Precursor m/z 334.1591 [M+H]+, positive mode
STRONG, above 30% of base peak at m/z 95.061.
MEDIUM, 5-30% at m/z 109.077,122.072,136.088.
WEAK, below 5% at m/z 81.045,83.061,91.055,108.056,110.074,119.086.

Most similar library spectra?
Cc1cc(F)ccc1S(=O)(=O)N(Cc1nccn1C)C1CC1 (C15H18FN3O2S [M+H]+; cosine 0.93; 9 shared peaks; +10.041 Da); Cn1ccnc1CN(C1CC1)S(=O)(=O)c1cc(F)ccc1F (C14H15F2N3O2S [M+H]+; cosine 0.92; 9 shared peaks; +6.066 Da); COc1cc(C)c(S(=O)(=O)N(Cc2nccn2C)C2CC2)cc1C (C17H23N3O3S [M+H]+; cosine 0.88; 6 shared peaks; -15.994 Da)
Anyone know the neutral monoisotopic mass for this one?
333.1511
State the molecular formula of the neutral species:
C17H23N3O2S
Suggested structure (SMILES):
Cc1cc(C)c(S(=O)(=O)N(Cc2nccn2C)C2CC2)c(C)c1
Compound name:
N-cyclopropyl-2,4,6-trimethyl-N-[(1-methyl-1H-imidazol-2-yl)methyl]benzene-1-sulfonamide
Which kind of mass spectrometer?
Bruker timsTOF Pro 2
Collision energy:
60 eV
CCS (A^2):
175.4
